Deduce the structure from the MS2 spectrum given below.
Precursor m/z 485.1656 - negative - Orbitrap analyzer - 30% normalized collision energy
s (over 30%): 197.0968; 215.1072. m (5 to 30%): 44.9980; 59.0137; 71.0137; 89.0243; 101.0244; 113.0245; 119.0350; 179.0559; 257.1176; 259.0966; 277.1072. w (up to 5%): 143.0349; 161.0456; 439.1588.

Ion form [M+HCOO]-; neutral M computed as 485.1656 - 44.9982 = 440.1674.
Candidates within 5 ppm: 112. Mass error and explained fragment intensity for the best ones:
C20H23F3N4O4 +0.6 ppm, 100%
C18H20N10O4 +1.1 ppm, 100%
C21H28O10 -1.9 ppm, 100%
Equal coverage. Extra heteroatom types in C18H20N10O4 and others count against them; C21H28O10 stands (-1.9 ppm, RDBE 8).
Peak-by-peak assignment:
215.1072 C14H15O2-, loss of C8H14O10
197.0968 C14H13O-, loss of C8H16O11
119.0350 C4H7O4-, loss of C18H22O8
89.0243 C3H5O3-, loss of C19H24O9
71.0137 C3H3O2-, loss of C19H26O10
59.0137 C2H3O2-, loss of C20H26O10; acetate or sugar cross-ring ion
44.9980 CHO2-, loss of C21H28O10
For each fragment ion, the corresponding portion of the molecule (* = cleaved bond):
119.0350 *OC(CO)C(O)C(*)O
71.0137 *OC(=O)C(*)C
Natural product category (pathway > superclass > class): Terpenoids / Sesquiterpenoids / Guaiane sesquiterpenoids
Structure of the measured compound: Cichorioside B, C21H28O10, CC1=C2C(=O)C=C(COC3OC(CO)C(O)C(O)C3O)C2C2OC(=O)C(C)C2C(O)C1.
Without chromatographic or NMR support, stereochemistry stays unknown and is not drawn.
